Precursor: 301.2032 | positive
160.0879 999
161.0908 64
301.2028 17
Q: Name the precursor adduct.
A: [M+H]+
Q: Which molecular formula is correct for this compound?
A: C17H24N4O
Q: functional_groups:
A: tertiary amine, pyridine, morpholine, pyrazole
Q: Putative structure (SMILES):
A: Cc1nn(C)c2ncc(CN3CCOC(C4CCC4)C3)cc12
Q: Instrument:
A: Bruker timsTOF Pro 2
Q: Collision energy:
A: 20 eV
Q: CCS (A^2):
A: 179.8
